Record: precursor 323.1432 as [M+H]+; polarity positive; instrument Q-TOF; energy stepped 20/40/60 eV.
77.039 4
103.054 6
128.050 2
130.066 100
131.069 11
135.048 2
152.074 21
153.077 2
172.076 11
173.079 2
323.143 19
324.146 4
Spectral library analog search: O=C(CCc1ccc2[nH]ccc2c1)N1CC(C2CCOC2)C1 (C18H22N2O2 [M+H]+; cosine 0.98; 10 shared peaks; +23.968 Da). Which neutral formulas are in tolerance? C16H22N2O3S (+2.5 ppm), C13H20F6O2 (-2.6 ppm), C9H16F6N6 (+5.8 ppm); 45 CHNOPSFCl formulas within 10 ppm. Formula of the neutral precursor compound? C16H22N2O3S. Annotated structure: C(CC(=O)NC(C)CS(=O)(=O)CC)n1ccc2ccccc21.
